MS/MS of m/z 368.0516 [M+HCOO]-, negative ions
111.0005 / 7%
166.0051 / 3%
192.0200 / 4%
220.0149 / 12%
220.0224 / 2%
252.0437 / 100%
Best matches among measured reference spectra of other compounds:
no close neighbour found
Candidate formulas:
C13H13ClF3NO3 (-0.6 ppm), C7H19FN3O4PS2 (-1.4 ppm), C6H13ClF3N7OS (-2.8 ppm), C17H7F2N3O2 (+8.6 ppm); 81 CHNOPSFCl formulas within 10 ppm
Molecular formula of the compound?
C13H13ClF3NO3
Moieties:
amide, alcohol, methoxy, benzene ring, pyrrolidine, trifluoromethyl, aryl chloride
Suggested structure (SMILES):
COc1ccc(Cl)cc1C(=O)N1CCC(O)(C(F)(F)F)C1
MS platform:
Bruker timsTOF Pro 2
Which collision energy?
stepped 20/40/60 eV
CCS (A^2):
173.7
